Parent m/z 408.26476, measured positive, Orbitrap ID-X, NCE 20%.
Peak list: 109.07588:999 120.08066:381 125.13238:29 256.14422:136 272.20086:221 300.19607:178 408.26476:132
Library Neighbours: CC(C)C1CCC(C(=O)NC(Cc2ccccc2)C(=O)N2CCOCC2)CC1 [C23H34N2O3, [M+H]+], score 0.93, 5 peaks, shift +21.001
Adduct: [M+H]+
Neutral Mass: 407.2573
Formula: C25H33N3O2
Smiles: CC(C)C1CCC(C(=O)NC(Cc2ccccc2)C(=O)NCc2cccnc2)CC1
